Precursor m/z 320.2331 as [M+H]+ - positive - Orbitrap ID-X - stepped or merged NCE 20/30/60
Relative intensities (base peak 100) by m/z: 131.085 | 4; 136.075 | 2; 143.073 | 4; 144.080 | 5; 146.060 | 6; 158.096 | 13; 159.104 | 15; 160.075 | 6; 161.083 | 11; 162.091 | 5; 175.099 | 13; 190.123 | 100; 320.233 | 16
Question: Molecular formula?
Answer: C18H29N3O2
Question: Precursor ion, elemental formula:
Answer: C18H30N3O2+
Question: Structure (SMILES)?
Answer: COc1c(N)ccc2c1CCCC(N1CCN(CCO)CC1)C2
